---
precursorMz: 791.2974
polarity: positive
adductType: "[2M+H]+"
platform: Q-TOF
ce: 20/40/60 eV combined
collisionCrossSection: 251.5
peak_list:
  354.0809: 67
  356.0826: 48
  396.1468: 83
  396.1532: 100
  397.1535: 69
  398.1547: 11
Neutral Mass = 395.1457
Formula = C19H20F3N3O3
